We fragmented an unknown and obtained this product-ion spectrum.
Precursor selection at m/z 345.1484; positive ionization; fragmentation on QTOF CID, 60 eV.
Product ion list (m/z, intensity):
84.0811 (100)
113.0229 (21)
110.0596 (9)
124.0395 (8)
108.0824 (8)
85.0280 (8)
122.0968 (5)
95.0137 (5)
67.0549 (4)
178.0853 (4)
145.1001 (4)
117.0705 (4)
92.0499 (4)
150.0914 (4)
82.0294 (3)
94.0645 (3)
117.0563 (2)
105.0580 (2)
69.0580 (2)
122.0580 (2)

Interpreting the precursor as [M+H]+ gives M = 345.1484 - 1.0073, i.e. 344.1411 Da.
Of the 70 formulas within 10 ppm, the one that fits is C15H24N2O5S (+1.5 ppm, RDBE 5).
Fragment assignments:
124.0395 C6H6NO2+, loss of C9H19NO3S
122.0968 C8H12N+, loss of C7H13NO5S
113.0229 C5H5O3+, loss of C10H20N2O2S
110.0596 C6H8NO+, loss of C9H17NO4S
95.0137 C5H3O2+, loss of C10H22N2O3S
85.0280 C4H5O2+, loss of C11H20N2O3S
84.0811 C5H10N+, loss of C10H15NO5S; tetrahydropyridinium (piperidine type)
The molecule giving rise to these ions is O=C(O)C1CC1C(=O)N1CCCC(S(=O)(=O)NC2CCCC2)C1 (C15H24N2O5S).
